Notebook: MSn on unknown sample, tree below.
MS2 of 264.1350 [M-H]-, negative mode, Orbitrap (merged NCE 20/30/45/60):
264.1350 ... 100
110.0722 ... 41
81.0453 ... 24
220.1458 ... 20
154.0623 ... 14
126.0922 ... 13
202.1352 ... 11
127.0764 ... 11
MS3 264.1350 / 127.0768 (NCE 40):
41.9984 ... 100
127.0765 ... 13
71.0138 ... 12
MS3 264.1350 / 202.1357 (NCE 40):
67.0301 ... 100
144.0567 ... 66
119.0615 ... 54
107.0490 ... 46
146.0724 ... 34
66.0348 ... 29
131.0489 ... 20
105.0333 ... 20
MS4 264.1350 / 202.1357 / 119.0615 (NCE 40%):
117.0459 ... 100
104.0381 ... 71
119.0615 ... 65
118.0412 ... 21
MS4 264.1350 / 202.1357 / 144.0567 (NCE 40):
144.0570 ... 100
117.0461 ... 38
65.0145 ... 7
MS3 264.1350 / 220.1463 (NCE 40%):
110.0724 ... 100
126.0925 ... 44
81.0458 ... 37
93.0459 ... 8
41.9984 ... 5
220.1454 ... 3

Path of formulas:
C13H18N3O3-, minus CH2O3 gives C12H16N3-, minus C4H10 gives C8H6N3-
C13H18N3O3-, minus CO2 gives C12H18N3O-
1. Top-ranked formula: C13H19N3O3
2. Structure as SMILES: CC1(C)CC(C(=O)NC(Cc2cnc[nH]2)C(=O)O)C1
